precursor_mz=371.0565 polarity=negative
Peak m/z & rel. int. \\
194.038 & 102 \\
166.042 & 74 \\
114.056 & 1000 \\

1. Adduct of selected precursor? [M+Cl]-
2. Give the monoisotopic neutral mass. 336.0877
3. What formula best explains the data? C16H17ClN2O4
4. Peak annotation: 194.038 C10H9ClNO-; 166.042 C9H9ClN-; 114.056 C5H8NO2-
5. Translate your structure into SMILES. O=C(O)C1CCN(C(=O)C2CCN(c3ccc(Cl)cc3)C2=O)C1
6. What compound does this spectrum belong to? 1-[1-(4-chlorophenyl)-2-oxopyrrolidine-3-carbonyl]pyrrolidine-3-carboxylic acid
7. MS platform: Bruker timsTOF Pro 2
8. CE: 40 eV
9. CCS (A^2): 182.7
